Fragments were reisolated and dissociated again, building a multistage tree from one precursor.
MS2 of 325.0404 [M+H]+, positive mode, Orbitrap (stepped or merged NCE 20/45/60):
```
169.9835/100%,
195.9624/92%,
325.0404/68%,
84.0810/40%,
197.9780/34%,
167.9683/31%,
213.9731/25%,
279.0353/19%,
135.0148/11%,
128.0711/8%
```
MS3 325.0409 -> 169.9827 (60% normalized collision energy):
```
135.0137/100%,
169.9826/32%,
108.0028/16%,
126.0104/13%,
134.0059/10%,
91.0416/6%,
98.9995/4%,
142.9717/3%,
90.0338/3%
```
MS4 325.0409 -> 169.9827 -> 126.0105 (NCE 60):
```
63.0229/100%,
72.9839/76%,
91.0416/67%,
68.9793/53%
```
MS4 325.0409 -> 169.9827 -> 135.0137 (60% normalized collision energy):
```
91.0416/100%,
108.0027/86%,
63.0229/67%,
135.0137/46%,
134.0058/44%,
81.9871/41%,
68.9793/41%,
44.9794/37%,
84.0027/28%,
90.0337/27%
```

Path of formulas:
C14H14ClN2O3S+ -(C7H9NO3)-> C7H5ClNS+ -(CS)-> C6H5ClN+
C14H14ClN2O3S+ -(C7H9NO3)-> C7H5ClNS+ -(Cl)-> C7H5NS+
formula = C14H13ClN2O3S
smiles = O=C(O)C1CCCCN1C(=O)c1sc2ncccc2c1Cl
